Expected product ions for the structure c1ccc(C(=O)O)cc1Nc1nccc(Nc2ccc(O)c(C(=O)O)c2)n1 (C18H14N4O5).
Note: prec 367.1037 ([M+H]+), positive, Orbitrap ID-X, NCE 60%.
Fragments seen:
Ion m/z|rel_int %|assignment
80.0493|10|C5H6N+
108.0443|16|C6H6NO+
131.0604|13|
132.0444|10|
159.0553|24|
169.0398|21|C10H5N2O+
170.0238|9|
187.0504|15|
189.0296|7|
196.0507|14|C11H6N3O+
214.0613|10|C11H8N3O2+
246.0901|12|
247.0979|80|C15H11N4+
262.0610|9|
265.1084|10|
275.0929|100|C16H11N4O+
277.1088|10|C16H13N4O+
293.1036|26|C16H13N4O2+
303.0879|55|C17H11N4O2+
321.0983|12|C17H13N4O3+
